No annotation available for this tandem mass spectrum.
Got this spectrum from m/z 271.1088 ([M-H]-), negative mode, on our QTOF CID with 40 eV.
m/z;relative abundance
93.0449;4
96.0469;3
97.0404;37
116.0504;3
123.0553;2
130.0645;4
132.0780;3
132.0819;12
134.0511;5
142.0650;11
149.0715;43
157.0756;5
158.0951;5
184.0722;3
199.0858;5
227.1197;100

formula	C15H16N2O3
smiles	O=C(O)c1coc(CN2CCCC2c2ccccc2)n1
name	2-[(2-phenylpyrrolidin-1-yl)methyl]-1,3-oxazole-4-carboxylic acid
